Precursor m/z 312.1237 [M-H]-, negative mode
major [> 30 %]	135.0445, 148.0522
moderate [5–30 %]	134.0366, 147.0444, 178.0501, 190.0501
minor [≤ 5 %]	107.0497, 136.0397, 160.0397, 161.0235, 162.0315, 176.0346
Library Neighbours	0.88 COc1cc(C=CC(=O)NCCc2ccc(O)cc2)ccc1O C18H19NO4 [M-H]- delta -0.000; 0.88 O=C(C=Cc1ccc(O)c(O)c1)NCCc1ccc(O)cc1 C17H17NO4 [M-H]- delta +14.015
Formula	C18H19NO4
Class	Benzenoids / Phenols
Name	N-Caffeoyl O-methyltyramine
Smiles	COc1ccc(CCNC(=O)C=Cc2ccc(O)c(O)c2)cc1
Instrument	Orbitrap ID-X
Collision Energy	NCE 60%
